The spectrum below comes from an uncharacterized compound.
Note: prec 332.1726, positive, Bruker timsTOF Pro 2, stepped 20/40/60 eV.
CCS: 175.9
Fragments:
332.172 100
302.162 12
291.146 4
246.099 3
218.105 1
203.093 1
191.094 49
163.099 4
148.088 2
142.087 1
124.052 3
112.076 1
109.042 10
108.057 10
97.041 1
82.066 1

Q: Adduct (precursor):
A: [M+H]+
Q: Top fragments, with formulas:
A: 302.162 C15H20N5O2+, 246.099 C11H12N5O2+, 191.094 C9H11N4O+, 163.099 C8H11N4+, 109.042 C5H5N2O+, 108.057 C5H6N3+
Q: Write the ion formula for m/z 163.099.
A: C8H11N4+
Q: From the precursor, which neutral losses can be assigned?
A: CH2O (formaldehyde) to 302.162
Q: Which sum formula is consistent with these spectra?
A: C16H21N5O3
Q: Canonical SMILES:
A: CCC1(C(=O)N2CC(C)(c3nnc(-c4cn(C)cn4)o3)C2)COC1
